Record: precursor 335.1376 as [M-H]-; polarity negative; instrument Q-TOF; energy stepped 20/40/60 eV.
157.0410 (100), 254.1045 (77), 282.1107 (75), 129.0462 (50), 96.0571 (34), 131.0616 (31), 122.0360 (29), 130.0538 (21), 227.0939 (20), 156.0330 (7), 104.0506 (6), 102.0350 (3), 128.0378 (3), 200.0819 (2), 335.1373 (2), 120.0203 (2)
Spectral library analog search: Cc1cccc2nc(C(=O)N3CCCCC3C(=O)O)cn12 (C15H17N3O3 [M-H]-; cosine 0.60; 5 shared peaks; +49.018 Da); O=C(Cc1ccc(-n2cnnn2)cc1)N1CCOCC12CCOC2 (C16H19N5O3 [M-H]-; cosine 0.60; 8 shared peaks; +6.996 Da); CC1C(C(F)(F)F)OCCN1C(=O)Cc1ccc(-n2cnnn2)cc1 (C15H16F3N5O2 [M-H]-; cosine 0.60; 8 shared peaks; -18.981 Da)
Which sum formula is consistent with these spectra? C16H16N8O
Interpreted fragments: 282.1107 C13H12N7O-; 122.0360 C5H4N3O-; 96.0571 C4H6N3-
In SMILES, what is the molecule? c1cc(CC(=O)Nc2cc(C)nn2CCC#N)ccc1-n1cnnn1
